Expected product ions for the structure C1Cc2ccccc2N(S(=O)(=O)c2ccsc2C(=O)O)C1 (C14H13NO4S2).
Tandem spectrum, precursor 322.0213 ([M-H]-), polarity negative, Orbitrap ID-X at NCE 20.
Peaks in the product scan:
intense: m/z 146.957 [C4H3O2S2-] 186.038
moderate: m/z 214.069
